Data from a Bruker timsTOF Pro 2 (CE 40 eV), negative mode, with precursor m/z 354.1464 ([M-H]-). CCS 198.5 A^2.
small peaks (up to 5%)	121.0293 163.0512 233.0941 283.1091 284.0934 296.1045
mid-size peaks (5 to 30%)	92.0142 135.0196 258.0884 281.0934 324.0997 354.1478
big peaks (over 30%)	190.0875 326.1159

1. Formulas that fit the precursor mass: C10H23FN7O4P (+1.0 ppm), C19H21N3O4 (+1.3 ppm), C10H20F3N9S (+6.3 ppm), C16H25N3O4S (-8.2 ppm), C15H17N9O2 (+8.9 ppm); 60 CHNOPSFCl formulas within 10 ppm
2. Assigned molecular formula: C19H21N3O4
3. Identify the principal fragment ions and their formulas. 326.1159 C17H16N3O4-, 190.0875 C11H12NO2-, 135.0196 C6H3N2O2-
4. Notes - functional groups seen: amide, benzene ring, pyridine, morpholine
5. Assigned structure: CCOc1cccc(NC(=O)c2ccc(C(=O)N3CCOCC3)cc2)n1
